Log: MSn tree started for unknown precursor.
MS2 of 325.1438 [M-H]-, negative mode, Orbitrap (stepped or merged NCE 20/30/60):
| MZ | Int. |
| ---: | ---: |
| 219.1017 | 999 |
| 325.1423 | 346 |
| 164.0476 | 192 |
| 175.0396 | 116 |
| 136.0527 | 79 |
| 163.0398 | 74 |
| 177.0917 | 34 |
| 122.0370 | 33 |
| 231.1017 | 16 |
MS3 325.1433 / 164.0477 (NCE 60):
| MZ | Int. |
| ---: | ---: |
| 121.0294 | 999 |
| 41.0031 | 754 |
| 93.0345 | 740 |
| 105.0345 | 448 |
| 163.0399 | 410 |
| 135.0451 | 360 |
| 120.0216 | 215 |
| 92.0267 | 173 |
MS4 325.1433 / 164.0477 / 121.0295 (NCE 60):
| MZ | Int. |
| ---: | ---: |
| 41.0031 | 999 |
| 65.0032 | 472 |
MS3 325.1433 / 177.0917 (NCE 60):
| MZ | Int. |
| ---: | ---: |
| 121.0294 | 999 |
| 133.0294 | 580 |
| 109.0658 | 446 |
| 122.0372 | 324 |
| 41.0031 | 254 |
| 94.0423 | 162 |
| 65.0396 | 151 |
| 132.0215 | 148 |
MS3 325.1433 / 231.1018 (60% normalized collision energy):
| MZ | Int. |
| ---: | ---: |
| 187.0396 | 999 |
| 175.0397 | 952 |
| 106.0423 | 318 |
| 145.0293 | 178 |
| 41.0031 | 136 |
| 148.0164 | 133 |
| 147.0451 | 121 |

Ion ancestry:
C20H21O4-, minus C11H13O gives C9H8O3-, minus C2H3O gives C7H5O2-
C20H21O4-, minus C9H8O2 gives C11H13O2-
C20H21O4-, minus C6H6O gives C14H15O3-
1. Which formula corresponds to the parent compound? C20H22O4
2. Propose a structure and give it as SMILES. CC(C)=CCc1c(O)ccc(C(=O)CCc2ccc(O)cc2)c1O
